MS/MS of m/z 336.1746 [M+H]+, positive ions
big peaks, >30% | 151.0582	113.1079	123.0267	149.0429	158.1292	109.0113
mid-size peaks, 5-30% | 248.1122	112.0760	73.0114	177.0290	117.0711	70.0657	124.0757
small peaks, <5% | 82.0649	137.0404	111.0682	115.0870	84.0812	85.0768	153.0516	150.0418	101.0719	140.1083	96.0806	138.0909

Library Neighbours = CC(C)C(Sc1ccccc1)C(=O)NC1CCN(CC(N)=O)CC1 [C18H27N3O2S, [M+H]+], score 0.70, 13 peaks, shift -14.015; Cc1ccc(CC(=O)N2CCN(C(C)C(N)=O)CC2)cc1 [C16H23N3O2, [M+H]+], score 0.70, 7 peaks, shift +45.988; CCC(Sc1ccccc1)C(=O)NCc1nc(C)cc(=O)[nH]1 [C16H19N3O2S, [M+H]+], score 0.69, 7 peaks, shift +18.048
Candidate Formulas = C17H25N3O2S (+1.7 ppm), C9H24ClF2N7O2 (+7.5 ppm), C14H27Cl2N5 (+8.9 ppm); 36 CHNOPSFCl formulas within 10 ppm
Formula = C17H25N3O2S
Fragments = 248.1122 C14H18NOS+; 158.1292 C7H16N3O+; 151.0582 C9H11S+; 149.0429 C9H9S+; 123.0267 C7H7S+; 113.1079 C6H13N2+; 112.0760 C6H10NO+; 109.0113 C6H5S+
Smiles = N1(CC(N)=O)CCCN(C(=O)C(CC)Sc2ccccc2)CC1
Instrument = Bruker timsTOF Pro 2
Collision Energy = 40 eV
Ccs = 177.0
